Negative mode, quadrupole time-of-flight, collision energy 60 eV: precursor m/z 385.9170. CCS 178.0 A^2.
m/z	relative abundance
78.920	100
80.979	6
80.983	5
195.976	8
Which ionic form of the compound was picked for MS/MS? [M-H]-. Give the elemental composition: C13H10BrNO4S2. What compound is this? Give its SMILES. O=C(O)c1csc(S(=O)(=O)N2CCc3cc(Br)ccc32)c1.
